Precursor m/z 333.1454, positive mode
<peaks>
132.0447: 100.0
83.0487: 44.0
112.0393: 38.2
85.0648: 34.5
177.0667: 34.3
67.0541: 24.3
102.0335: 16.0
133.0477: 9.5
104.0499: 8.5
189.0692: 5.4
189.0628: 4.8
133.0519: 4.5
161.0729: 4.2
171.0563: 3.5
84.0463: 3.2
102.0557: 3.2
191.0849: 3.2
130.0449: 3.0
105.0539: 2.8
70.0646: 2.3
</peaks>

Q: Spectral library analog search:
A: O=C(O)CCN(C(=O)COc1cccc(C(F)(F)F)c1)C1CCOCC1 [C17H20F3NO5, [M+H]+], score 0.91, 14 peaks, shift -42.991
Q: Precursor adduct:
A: [M+H]+
Q: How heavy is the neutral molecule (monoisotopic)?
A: 332.1372
Q: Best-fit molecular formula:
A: C17H20N2O5
Q: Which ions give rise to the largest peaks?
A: 177.0667 C9H9N2O2+; 132.0447 C8H6NO+; 112.0393 C5H6NO2+; 104.0499 C7H6N+; 102.0335 C7H4N+; 85.0648 C5H9O+; 83.0487 C5H7O+; 67.0541 C5H7+
Q: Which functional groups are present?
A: carboxylic acid, amide, nitrile, benzene ring
Q: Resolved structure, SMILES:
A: N#Cc1ccc(OCC(=O)N(CCC(=O)O)C2CCOCC2)cc1
Q: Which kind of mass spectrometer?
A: Bruker timsTOF Pro 2
Q: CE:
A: 40 eV
Q: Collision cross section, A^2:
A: 184.2
